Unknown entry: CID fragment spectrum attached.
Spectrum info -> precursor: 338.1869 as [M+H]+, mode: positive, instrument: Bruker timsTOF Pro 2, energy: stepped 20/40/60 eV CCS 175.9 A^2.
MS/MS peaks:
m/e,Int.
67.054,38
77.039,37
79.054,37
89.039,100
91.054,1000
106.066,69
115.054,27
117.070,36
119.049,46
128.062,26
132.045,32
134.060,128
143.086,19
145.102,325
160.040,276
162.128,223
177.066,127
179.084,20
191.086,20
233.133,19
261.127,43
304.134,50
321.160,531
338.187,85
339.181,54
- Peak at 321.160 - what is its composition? C20H21N2O2+
- Loss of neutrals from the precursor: H3N (ammonia) to 321.160
- Molecular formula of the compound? C20H23N3O2
- In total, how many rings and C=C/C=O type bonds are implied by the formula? 11
- Structural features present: amide, urea, benzene ring
- SMILES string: NC(=O)c1cccc(CNC(=O)NCC2(c3ccccc3)CCC2)c1
- Known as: 3-[({[(1-phenylcyclobutyl)methyl]carbamoyl}amino)methyl]benzamide
